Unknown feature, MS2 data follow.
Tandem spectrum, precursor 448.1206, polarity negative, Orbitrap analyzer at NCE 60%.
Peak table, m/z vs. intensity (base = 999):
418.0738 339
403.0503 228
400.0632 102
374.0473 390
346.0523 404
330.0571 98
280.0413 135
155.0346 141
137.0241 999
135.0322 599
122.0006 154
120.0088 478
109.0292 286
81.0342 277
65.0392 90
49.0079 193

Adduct [M-H]- -> M = 448.1206 + 1.0073 = 449.1279 Da
5 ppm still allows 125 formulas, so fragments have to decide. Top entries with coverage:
C19H28ClNO7S +0.8 ppm, 100%
C25H20FNO6 +0.9 ppm, 98%
C18H28NO8PS +1.2 ppm, 100%
C25H20FNO6 and C19H28ClNO7S explain the fragments about equally well. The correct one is C25H20FNO6 (+0.9 ppm, RDBE 16).
Annotated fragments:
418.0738 C23H13FNO6-, loss of C2H6
400.0632 C23H11FNO5-, loss of C2H8O
280.0413 C16H7FNO3-, loss of C9H12O3
Annotation: COc1cc(C(=O)Nc2ccc3oc(-c4ccccc4F)cc(=O)c3c2)cc(OC)c1OC, C25H20FNO6
